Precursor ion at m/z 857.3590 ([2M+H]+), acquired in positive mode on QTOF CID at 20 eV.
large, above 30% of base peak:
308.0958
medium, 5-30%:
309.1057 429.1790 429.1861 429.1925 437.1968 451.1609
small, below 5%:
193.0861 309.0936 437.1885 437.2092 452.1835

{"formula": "C23H28N2O4S", "smiles": "c1cc(OC(C)C)c(OC)cc1C(=O)N1CSCC1C(=O)Nc1ccc(C)c(C)c1", "name": "N-(3,4-dimethylphenyl)-3-[3-methoxy-4-(propan-2-yloxy)benzoyl]-1,3-thiazolidine-4-carboxamide"}
